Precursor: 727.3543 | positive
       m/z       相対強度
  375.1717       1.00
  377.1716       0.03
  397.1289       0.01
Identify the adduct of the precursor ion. [2M+Na]+. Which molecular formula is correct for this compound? C18H28N2O3S. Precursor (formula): C36H56N4NaO6S2+. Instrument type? Bruker timsTOF Pro 2. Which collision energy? 40 eV. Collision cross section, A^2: 263.6.
